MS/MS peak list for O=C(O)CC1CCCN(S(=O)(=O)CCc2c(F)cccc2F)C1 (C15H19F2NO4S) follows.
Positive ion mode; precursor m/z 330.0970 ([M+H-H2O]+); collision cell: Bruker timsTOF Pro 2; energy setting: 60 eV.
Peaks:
74.0149:4 <C6H2+>
75.0229:20 <C6H3+>
95.0291:5 <C6H4F+>
96.0809:3 <C6H10N+>
101.0387:100 <C8H5+>
115.0355:3 <C6H5F2+>
121.0451:33 <C8H6F+>
129.0450:7
141.0515:15 <C8H7F2+>
CCS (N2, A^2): 167.2
